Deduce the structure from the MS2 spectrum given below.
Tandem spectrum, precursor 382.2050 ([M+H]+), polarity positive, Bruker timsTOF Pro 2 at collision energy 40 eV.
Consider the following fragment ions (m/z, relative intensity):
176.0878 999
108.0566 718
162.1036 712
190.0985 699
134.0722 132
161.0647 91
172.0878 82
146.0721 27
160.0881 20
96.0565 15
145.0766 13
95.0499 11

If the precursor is [M+H]+, then M = 382.2050 - 1.0073 = 381.1977 Da.
Taking C21H24FN5O from the 50 candidates at 10 ppm (+3.2 ppm error, RDBE 12).
Which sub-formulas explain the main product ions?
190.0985 C10H12N3O+, loss of C11H13FN2
176.0878 C11H11FN+, loss of C10H14N4O
161.0647 C10H8FN+, loss of C11H17N4O
Substructures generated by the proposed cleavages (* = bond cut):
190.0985 *C(=O)C1CCN(c2cnccn2)CC1
176.0878 *CCc1cn(C)c2cc(F)ccc12
161.0647 *Cc1cn(C)c2cc(F)ccc12
Solution: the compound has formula C21H24FN5O and SMILES Cn1cc(CCNC(=O)C2CCN(c3cnccn3)CC2)c2ccc(F)cc21.
